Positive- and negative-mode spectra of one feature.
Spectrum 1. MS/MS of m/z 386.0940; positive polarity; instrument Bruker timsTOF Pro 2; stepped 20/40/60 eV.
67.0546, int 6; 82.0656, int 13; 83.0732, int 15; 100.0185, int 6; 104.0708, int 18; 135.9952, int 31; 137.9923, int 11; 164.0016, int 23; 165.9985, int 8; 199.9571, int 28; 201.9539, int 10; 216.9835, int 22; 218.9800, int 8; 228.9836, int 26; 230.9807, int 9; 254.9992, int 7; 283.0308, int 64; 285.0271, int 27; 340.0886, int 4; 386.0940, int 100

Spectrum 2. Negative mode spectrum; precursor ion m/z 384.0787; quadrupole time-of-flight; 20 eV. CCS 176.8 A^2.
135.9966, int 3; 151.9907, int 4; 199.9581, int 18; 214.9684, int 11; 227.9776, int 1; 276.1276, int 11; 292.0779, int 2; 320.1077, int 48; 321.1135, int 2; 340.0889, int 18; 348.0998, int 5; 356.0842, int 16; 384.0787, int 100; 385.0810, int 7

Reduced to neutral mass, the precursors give 385.0867 from 386.0940 as [M+H]+, 385.0860 from 384.0787 as [M-H]-.
Question: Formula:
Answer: C16H20ClN3O4S
Question: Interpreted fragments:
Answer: from the [M+H]+ precursor, 283.0308 C12H12ClN2O2S+, 228.9836 C8H6ClN2O2S+, 216.9835 C7H6ClN2O2S+, 199.9571 C7H3ClNO2S+, 135.9952 C7H3ClN+
Question: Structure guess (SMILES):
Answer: CCN(CC(=O)O)C1CCN(S(=O)(=O)c2cc(Cl)ccc2C#N)CC1
